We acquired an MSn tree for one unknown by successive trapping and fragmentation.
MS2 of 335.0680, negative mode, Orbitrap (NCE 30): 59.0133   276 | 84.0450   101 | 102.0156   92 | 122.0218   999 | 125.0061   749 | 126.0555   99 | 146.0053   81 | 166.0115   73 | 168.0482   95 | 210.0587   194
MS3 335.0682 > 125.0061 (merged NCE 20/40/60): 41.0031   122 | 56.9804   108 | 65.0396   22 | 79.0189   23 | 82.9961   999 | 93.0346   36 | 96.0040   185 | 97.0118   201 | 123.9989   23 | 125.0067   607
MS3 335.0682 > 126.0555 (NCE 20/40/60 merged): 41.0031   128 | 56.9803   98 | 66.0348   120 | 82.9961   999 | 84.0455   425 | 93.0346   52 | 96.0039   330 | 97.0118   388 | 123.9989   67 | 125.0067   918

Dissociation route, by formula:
C13H14F3N2O3S- -(C7H6F3NOS)-> C6H8NO2-
ADDUCT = [M-H]-
FORMULA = C13H15F3N2O3S
SMILES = C(C(=O)NCC(F)(F)F)C(=O)N1CCOC(c2cccs2)C1
